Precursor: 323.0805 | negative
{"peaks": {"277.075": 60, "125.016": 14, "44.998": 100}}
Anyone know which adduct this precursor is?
[M+HCOO]-
What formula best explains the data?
C14H15ClN2O2
What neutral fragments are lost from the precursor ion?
CH2O2 (formic acid from the adduct) to 277.075
Structure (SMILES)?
Cc1noc(C)c1CNC(=O)Cc1cccc(Cl)c1
Which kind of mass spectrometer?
Orbitrap ID-X
Energy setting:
NCE 15%
